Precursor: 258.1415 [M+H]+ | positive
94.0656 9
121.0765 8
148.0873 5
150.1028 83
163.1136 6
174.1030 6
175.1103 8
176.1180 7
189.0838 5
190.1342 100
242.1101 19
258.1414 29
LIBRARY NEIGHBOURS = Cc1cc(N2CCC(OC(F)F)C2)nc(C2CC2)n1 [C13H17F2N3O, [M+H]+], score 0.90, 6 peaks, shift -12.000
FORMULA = C12H17F2N3O
FRAGMENTS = 242.1101 C11H14F2N3O+; 190.1342 C11H16N3+; 176.1180 C10H14N3+; 150.1028 C8H12N3+; 121.0765 C7H9N2+
GROUPS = pyrrolidine; pyrimidine
SMILES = CC(C)c1nccc(N2CCC(OC(F)F)C2)n1
NAME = 4-[(3S)-3-(difluoromethoxy)pyrrolidin-1-yl]-2-(propan-2-yl)pyrimidine
INSTRUMENT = Bruker timsTOF Pro 2
COLLISION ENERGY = 40 eV
CCS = 157.9
